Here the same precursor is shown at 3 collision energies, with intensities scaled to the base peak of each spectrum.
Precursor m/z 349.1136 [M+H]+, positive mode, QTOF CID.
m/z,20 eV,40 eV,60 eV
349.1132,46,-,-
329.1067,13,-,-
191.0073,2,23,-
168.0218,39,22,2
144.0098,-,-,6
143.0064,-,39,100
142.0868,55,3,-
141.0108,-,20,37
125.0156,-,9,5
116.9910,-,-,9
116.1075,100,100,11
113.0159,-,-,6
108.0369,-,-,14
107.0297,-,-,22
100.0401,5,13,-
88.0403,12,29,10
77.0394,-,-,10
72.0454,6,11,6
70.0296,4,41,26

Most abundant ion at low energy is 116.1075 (C6H14NO+); at high energy it is 143.0064 (C7H5ClF+).
What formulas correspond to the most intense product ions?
329.1067 C15H19ClFN2O3+, 191.0073 C8H6ClF2O+, 143.0064 C7H5ClF+, 142.0868 C7H12NO2+, 116.1075 C6H14NO+, 100.0401 C4H6NO2+, 88.0403 C3H6NO2+, 72.0454 C3H6NO+
Which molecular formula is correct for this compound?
C15H19ClF2N2O3
Suggested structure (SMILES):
CCC1COCCN1C(=O)NCc1cc(Cl)ccc1OC(F)F
